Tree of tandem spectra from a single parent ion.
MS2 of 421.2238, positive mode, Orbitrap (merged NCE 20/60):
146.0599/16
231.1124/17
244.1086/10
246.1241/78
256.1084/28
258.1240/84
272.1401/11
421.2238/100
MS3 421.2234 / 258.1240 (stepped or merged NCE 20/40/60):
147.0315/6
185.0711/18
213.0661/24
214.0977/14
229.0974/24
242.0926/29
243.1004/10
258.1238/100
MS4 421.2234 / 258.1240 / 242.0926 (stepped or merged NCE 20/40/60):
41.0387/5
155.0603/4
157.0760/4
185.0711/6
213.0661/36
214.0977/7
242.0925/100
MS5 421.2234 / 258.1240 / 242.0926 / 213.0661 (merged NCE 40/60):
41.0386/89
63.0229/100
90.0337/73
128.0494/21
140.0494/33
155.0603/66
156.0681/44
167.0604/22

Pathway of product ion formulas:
C24H29N4O3+, minus C10H13NO gives C14H16N3O2+, minus CH4 gives C13H12N3O2+, minus CH3N gives C12H9N2O2+
{"adduct": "[M+H]+", "formula": "C24H28N4O3", "smiles": "COc1cc2nc(C3CC3)nc(N3CCN(c4ccccc4OC)CC3)c2cc1OC"}
